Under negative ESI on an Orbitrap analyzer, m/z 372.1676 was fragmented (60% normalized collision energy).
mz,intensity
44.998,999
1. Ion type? [M+HCOO]-
2. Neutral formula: C17H21N5O2
3. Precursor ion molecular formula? C18H22N5O4-
4. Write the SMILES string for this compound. O=C(NCc1nnc2n1CCCC2)C1NCCOc2ccccc21
